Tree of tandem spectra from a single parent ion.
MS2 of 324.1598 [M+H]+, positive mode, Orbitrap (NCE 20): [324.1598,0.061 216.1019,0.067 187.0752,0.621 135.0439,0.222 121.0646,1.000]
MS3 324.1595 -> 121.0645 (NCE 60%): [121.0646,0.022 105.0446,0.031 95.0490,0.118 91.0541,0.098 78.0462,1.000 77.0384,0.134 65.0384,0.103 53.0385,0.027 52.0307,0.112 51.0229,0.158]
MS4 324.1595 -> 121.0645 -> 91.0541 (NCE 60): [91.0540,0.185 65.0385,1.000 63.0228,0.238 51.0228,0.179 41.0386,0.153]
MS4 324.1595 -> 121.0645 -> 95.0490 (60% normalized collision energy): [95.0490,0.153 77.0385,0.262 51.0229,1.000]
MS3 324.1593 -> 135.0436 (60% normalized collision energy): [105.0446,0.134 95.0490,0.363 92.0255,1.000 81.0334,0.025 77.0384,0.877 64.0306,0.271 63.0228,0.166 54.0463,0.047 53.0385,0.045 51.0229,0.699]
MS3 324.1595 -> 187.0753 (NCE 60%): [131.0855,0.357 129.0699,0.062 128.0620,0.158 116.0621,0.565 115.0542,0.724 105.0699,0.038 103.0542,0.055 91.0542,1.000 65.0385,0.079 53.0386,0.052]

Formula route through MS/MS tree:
C20H22NO3+ -(C12H13NO2)-> C8H9O+ -(CH2O)-> C7H7+
C20H22NO3+ -(C12H13NO2)-> C8H9O+ -(C2H2)-> C6H7O+
C20H22NO3+ -(C12H15NO)-> C8H7O2+
C20H22NO3+ -(C8H11NO)-> C12H11O2+
Which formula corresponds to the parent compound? C20H21NO3. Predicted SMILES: COc1ccc(CNC(=O)c2oc3c(C)c(C)ccc3c2C)cc1.
